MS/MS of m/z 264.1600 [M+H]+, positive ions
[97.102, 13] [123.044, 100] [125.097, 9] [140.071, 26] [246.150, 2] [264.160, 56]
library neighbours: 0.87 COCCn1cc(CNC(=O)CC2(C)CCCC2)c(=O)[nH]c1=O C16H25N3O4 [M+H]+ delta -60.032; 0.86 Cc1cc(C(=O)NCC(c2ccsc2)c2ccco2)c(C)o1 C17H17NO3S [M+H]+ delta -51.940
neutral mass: 263.1521
candidate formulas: C8H21N7OS (-0.4 ppm), C12H22FNO4 (-2.1 ppm), C15H21NO3 (+2.2 ppm), C13H23F2NS (+3.0 ppm); 8 CHNOPSFCl formulas within 10 ppm
formula: C15H21NO3
fragments: 140.071 C7H10NO2+; 125.097 C8H13O+; 123.044 C7H7O2+; 97.102 C7H13+
smiles: Oc1cc(O)cc(CNC(=O)CC2CCCCC2)c1
instrument: Bruker timsTOF Pro 2
collision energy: 20 eV
